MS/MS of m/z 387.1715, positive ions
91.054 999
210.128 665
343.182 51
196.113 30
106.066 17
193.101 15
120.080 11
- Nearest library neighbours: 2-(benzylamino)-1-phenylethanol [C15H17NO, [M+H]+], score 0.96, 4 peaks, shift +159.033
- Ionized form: [M+H]+
- Anyone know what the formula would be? C21H23FN2O4
- Neutral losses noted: CO2 (carbon dioxide) to 343.182
- What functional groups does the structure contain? amide; ketone; carbamate; benzene ring
- What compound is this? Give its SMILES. CC(NC(=O)C(Cc1ccccc1)NC(=O)OCc1ccccc1)C(=O)CF
- MS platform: Orbitrap ID-X
- CE: NCE 20
